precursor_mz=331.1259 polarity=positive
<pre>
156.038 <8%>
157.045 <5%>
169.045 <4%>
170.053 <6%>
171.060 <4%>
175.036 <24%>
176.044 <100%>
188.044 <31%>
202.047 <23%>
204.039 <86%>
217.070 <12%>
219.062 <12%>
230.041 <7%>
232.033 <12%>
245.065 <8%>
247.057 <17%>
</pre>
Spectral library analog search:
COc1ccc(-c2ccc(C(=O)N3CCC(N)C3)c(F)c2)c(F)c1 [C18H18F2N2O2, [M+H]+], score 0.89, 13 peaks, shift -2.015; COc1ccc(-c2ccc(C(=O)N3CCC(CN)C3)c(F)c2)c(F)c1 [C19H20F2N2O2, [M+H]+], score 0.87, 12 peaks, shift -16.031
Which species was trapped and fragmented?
[M+H]+
What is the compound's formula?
C18H16F2N2O2
Precursor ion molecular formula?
C18H17F2N2O2+
Identify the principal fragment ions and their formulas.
204.039 C12H6F2O+; 188.044 C12H6F2+; 176.044 C11H6F2+
Inferred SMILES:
COc1ccc(-c2ccc(C(=O)N(C)CCC#N)c(F)c2)c(F)c1
Which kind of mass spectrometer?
Bruker timsTOF Pro 2
Which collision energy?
60 eV
CCS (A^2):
180.1
